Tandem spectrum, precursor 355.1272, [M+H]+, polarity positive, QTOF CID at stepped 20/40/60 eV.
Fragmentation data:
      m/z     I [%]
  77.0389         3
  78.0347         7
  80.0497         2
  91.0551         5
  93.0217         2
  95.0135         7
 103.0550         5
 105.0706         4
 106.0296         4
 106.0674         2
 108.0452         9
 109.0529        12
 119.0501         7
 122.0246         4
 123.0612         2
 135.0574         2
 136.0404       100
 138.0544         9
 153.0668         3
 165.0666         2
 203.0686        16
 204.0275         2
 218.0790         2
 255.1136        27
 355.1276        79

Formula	C17H17F3N2O3
Smiles	COc1ccc(C(=O)NCc2ccc(COCC(F)(F)F)cc2)cn1
